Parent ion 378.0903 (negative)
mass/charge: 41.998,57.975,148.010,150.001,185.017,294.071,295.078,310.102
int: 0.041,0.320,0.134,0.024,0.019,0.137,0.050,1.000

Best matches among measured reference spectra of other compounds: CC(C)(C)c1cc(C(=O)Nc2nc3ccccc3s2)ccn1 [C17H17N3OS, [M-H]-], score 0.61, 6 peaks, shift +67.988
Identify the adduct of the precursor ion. [M+HCOO]-
Neutral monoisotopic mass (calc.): 333.0936
Formula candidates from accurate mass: C13H17ClF5NO (+0.6 ppm), C11H13F6N3O2 (+2.7 ppm), C19H15N3OS (-4.5 ppm), C8H21Cl2N7OS (+4.7 ppm), C14H13ClFN7 (+4.8 ppm); 41 CHNOPSFCl formulas within 5 ppm
From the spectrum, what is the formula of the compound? C19H15N3OS
Key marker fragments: 41.998 = cyanate
Notes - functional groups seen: amide; nitrile; thioether; benzene ring; pyridine
What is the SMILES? Cc1ccc(NC(=O)CSc2nc3ccccc3cc2C#N)cc1
Instrument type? Orbitrap ID-X
Collision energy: NCE 60%
